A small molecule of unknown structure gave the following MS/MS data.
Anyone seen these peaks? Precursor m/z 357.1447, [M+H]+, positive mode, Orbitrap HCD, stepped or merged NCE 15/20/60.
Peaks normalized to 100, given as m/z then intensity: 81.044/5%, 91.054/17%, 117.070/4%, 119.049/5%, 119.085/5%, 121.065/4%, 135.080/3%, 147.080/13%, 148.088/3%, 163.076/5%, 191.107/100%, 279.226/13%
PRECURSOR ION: C19H21N2O5+
FRAGMENTS: 191.107 C12H15O2+, 147.080 C10H11O+, 91.054 C7H7+
FORMULA: C19H20N2O5
RDBE: 11
SMILES: CCOc1cc2c(cc1CNC(=O)c1cccc(C(=O)O)n1)OC(C)C2
